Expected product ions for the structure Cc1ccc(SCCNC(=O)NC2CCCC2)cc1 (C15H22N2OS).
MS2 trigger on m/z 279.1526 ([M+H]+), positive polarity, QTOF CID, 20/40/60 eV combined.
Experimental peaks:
77.039|8  79.054|13  87.056|2
123.027|100  149.043|3  151.058|85
155.119|3  168.085|3
CCS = 169.7
